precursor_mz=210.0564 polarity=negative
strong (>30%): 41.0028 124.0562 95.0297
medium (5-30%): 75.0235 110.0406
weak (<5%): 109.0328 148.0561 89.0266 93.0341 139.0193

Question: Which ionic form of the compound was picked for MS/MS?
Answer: [M-H]-
Question: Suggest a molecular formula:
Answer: C10H10FNO3
Question: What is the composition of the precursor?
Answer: C10H9FNO3-
Question: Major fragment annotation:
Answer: 124.0562 C7H7FN-, 95.0297 C6H4F-, 41.0028 C2HO-
Question: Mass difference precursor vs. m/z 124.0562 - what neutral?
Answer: C3H2O3
Question: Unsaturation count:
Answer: 6
Question: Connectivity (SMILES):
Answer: CC(=O)N(C)c1c(F)cccc1C(=O)O
Question: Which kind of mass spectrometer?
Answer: Orbitrap ID-X
Question: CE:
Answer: NCE 60%
